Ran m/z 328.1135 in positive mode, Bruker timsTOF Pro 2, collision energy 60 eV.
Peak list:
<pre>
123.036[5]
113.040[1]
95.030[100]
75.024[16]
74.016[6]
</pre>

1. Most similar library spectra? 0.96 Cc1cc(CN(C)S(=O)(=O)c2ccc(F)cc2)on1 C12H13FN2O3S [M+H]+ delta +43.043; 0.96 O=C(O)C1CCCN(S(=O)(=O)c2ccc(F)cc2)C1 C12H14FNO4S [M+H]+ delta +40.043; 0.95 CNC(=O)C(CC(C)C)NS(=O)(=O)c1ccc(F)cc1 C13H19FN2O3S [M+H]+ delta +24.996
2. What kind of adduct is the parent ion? [M+H]+
3. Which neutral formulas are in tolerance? C14H18FN3O3S (+2.9 ppm), C11H17ClF3N5O (-3.5 ppm), C16H16F3NO3 (-6.1 ppm); 57 CHNOPSFCl formulas within 10 ppm
4. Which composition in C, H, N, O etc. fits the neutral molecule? C14H18FN3O3S
5. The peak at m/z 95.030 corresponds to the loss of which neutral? C8H15N3O3S
6. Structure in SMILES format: CN(Cc1noc(C(C)(C)C)n1)S(=O)(=O)c1ccc(F)cc1
